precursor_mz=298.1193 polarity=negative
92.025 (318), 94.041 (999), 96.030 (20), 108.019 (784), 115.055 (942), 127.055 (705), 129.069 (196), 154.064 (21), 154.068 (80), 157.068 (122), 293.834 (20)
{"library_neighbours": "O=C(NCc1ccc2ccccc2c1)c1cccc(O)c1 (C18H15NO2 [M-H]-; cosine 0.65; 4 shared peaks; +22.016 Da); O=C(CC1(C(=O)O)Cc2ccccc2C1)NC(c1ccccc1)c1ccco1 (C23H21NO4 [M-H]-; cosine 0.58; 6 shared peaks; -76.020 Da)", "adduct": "[M-H]-", "neutral_mass": "299.1270", "candidate_formulas": "C16H17N3O3 (-1.4 ppm), C11H20F3N3OS (-4.5 ppm), C10H23Cl2N5O (-4.6 ppm), C13H24ClF2NS (-6.8 ppm), C10H19F2N3O5 (-9.0 ppm); 31 CHNOPSFCl formulas within 10 ppm", "formula": "C16H17N3O3", "precursor_ion": "C16H16N3O3-", "groups": "carboxylic acid, amide, benzene ring, pyrazole", "smiles": "O=C(O)Cn1cc(NC(=O)CC2CCc3ccccc32)cn1", "name": "2-{4-[2-(2,3-dihydro-1H-inden-1-yl)acetamido]-1H-pyrazol-1-yl}acetic acid", "instrument": "Bruker timsTOF Pro 2", "collision_energy": "60 eV", "ccs": "172.7"}
